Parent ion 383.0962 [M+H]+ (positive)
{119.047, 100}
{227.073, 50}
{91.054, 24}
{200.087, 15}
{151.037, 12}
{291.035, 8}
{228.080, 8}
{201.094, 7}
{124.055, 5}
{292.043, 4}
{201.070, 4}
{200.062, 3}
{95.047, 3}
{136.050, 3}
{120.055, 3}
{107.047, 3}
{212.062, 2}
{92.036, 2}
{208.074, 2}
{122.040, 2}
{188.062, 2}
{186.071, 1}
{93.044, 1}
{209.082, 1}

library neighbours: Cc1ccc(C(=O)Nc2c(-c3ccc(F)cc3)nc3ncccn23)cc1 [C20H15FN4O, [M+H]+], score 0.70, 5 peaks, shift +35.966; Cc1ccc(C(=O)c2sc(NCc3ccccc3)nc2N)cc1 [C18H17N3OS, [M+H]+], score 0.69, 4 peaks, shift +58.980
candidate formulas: C19H15FN4O2S (-2.8 ppm), C10H14F3N8O3P (+2.8 ppm), C15H17F3O8 (+3.6 ppm), C21H18O5S (+3.7 ppm); 91 CHNOPSFCl formulas within 5 ppm
formula: C19H15FN4O2S
smiles: O=S(=O)(c1ccc2nncn2c1)N(Cc1ccccc1)c1cccc(F)c1
name: N-BENZYL-N-(3-FLUOROPHENYL)-[1,2,4]TRIAZOLO[4,3-A]PYRIDINE-6-SULFONAMIDE
instrument: Orbitrap ID-X
collision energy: NCE 60%
